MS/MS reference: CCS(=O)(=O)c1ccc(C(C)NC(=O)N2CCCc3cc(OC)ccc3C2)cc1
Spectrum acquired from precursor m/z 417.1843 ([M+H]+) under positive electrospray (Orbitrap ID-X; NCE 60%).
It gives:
strong (>30%): 44.0493 [C2H6N+]
medium (5-30%): 105.0694 [C8H9+] 121.0644 [C8H9O+] 135.0800 [C9H11O+] 161.0956 [C11H13O+]
